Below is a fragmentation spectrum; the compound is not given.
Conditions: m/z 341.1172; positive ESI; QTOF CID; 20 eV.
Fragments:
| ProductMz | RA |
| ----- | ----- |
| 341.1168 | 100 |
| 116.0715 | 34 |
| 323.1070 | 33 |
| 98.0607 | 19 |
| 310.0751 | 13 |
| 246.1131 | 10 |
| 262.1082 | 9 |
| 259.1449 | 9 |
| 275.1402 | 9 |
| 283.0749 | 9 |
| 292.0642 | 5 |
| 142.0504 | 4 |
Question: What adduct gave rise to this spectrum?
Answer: [M+H]+
Question: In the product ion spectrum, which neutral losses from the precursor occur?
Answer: H2O (water) to 323.1070; CH5N (methylamine) to 310.0751
Question: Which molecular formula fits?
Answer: C15H20N2O5S
Question: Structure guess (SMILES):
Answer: CNS(=O)(=O)c1ccc(CCC(=O)N2CCC(C(=O)O)C2)cc1
